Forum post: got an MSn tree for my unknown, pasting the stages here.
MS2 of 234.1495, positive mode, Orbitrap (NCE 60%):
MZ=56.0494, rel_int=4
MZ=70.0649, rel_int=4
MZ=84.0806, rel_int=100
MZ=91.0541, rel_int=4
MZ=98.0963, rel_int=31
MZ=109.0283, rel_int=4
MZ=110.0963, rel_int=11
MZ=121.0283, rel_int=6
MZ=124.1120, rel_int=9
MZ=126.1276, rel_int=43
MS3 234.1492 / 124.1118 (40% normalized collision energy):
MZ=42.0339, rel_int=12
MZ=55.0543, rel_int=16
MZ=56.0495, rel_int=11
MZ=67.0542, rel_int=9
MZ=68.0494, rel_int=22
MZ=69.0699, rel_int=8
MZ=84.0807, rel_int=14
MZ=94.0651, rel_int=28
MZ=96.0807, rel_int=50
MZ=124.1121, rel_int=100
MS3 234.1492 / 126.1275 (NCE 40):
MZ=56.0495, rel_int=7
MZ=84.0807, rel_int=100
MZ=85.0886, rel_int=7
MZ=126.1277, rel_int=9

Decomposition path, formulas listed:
C14H20NO2+, minus C6H6O2 gives C8H14N+
C14H20NO2+, minus C6H4O2 gives C8H16N+
adduct: [M+H]+
formula: C14H19NO2
name: Piperoxan
smiles: C(C1COc2ccccc2O1)N1CCCCC1
